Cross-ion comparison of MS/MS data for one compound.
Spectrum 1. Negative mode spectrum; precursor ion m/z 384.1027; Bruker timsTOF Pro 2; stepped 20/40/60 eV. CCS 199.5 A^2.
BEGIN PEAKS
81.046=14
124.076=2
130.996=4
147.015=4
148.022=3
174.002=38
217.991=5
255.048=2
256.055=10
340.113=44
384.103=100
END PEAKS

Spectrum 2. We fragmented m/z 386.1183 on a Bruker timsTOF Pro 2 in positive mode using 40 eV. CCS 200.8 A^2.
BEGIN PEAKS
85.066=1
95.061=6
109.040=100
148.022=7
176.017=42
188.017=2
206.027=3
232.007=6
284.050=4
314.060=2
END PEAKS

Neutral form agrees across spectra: 385.1100 from 384.1027 as [M-H]-; 385.1110 from 386.1183 as [M+H]+.
Predicted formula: C19H19N3O4S. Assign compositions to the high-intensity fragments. from the [M-H]- precursor, 340.113 C18H18N3O2S-, 256.055 C13H10N3OS-, 217.991 C10H4NO3S-, 174.002 C9H4NOS-, 81.046 C4H5N2-. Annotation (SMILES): n1(C2CCOCC2)nc(C)cc1C(=O)Nc1ccc2sc(C(=O)O)cc2c1.
